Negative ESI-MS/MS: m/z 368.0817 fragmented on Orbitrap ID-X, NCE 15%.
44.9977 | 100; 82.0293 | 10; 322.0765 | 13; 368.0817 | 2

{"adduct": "[M+HCOO]-", "neutral_mass": "323.0837", "candidate_formulas": "C15H15ClFN3O2 (-0.6 ppm), C16H19ClNO2P (-2.2 ppm), C17H19Cl2NO (-2.7 ppm), C13H19F2NO2S2 (+3.0 ppm), C11H16F2N3O4P (-3.6 ppm); 29 CHNOPSFCl formulas within 5 ppm", "formula": "C15H15ClFN3O2", "fragments": "322.0765 C15H14ClFN3O2-; 82.0293 C4H4NO-", "smiles": "Cc1cc(CNC(=O)NC2CC2c2ccc(Cl)c(F)c2)no1"}
